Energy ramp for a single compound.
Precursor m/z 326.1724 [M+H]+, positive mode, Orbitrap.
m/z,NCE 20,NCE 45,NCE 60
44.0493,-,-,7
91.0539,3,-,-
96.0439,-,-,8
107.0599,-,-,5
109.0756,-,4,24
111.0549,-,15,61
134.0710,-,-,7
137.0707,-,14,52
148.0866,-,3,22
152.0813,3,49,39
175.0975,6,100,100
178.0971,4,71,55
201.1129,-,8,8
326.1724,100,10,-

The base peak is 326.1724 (C16H20N7O+) when the collision energy is low and 175.0975 (C9H11N4+) when it is high.
Assign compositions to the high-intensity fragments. 178.0971 C9H12N3O+, 175.0975 C9H11N4+, 152.0813 C7H10N3O+, 148.0866 C8H10N3+, 137.0707 C7H9N2O+, 111.0549 C5H7N2O+. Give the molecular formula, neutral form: C16H19N7O. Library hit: 4-methoxy-6-(4-{6-methyl-5H-pyrrolo[3,2-d]pyrimidin-4-yl}piperazin-1-yl)pyrimidine. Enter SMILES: c12[nH]c(C)cc1ncnc2N1CCN(c2cc(OC)ncn2)CC1.
